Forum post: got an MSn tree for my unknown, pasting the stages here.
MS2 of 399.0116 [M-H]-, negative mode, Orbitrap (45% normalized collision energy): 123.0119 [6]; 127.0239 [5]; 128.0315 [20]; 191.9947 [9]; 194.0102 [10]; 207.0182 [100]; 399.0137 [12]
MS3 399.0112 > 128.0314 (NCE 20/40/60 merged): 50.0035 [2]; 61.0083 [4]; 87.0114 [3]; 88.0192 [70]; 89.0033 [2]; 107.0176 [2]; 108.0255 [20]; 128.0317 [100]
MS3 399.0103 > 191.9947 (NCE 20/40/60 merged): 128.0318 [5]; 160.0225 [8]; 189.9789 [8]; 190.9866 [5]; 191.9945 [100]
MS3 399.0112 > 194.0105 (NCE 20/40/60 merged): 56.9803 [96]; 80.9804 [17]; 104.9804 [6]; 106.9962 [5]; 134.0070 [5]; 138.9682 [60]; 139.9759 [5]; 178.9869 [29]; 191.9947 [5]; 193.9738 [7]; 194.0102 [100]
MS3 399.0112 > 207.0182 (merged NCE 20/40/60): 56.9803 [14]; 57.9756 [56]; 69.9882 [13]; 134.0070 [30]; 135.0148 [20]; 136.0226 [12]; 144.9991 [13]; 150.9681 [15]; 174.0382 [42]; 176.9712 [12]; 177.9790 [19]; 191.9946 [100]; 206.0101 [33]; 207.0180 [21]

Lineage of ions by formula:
C16H13F2N2O2S3- -(C10H9NO2S3)-> C6H4F2N-
C16H13F2N2O2S3- -(C7H7F2NO2S)-> C9H6NS2-
C16H13F2N2O2S3- -(C7H5F2NO2S)-> C9H8NS2-
C16H13F2N2O2S3- -(C6H4F2NO2S)-> C10H9NS2-
Question: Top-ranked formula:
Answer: C16H14F2N2O2S3
Question: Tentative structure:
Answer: CCc1nc(-c2cc(S(=O)(=O)Nc3ccc(F)cc3F)c(C)s2)cs1
